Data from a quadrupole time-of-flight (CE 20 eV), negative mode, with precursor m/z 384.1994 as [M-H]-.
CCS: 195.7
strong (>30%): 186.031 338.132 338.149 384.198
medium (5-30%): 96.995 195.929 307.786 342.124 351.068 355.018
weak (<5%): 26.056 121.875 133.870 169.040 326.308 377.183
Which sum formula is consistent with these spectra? C18H26F3N5O
Suggested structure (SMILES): CC(C)CN(CC(C)(C)C)C(=O)NCc1nnc2ccc(C(F)(F)F)cn12
